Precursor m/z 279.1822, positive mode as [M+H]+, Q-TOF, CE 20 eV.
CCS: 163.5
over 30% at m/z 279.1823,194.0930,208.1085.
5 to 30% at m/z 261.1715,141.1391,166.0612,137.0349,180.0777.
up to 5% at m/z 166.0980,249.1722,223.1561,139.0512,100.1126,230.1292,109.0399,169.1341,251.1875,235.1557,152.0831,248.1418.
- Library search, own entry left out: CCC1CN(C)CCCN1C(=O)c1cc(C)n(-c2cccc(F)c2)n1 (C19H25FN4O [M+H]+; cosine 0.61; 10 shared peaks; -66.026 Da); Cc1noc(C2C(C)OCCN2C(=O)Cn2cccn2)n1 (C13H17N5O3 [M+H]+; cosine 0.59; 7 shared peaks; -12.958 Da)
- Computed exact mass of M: 278.1743
- Possible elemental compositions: C14H22N4O2 (+2.3 ppm), C13H27ClN2O2 (-4.3 ppm), C13H26O6 (+7.1 ppm), C11H26N4O2S (-9.8 ppm); 8 CHNOPSFCl formulas within 10 ppm
- Assigned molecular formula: C14H22N4O2
- Main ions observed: 261.1715 C14H21N4O+; 208.1085 C10H14N3O2+; 194.0930 C9H12N3O2+
- Write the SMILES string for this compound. C1C(CC)N(C(=O)c2ncc(OC)cn2)CCCN1C
- Which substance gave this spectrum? 2-ethyl-1-(5-methoxypyrimidine-2-carbonyl)-4-methyl-1,4-diazepane
